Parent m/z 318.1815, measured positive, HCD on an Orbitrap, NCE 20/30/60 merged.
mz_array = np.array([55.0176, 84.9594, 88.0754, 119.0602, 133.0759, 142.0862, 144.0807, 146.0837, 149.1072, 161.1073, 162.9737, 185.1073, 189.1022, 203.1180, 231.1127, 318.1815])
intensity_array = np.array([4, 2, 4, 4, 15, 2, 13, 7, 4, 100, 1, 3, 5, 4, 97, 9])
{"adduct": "[M+H]+", "candidate_formulas": "C17H23N3O3 (+0.9 ppm), C10H23N9OS (-1.3 ppm), C12H26F3N3OS (-2.0 ppm), C14H27ClF3NO (+2.8 ppm), C13H27F3NO2P (+3.4 ppm); 14 CHNOPSFCl formulas within 5 ppm", "formula": "C17H23N3O3", "fragments": "231.1127 C13H15N2O2+, 161.1073 C10H13N2+, 133.0759 C8H9N2+", "smiles": "CC1(C)Nc2ccccc2N(CCC(=O)N2CCOCC2)C1=O"}
